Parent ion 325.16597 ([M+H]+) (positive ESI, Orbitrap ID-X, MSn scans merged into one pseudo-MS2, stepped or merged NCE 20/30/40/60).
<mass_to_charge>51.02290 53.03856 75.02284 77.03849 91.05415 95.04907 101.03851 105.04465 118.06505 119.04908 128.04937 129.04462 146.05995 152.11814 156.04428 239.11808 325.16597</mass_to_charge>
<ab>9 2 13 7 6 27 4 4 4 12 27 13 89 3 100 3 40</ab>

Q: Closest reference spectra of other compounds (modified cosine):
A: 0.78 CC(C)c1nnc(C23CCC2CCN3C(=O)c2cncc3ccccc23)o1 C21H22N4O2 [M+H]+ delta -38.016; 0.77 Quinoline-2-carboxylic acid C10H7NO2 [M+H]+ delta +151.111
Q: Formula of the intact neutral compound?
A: C18H20N4O2
Q: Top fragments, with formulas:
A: 156.04428 C10H6NO+, 128.04937 C9H6N+, 119.04908 C8H7O+, 95.04907 C6H7O+, 51.02290 C4H3+
Q: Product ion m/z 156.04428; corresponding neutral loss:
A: C8H15N3O
Q: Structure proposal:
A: c12ccccc1cncc2C(=O)N1CCC(N2CCNC2=O)CC1
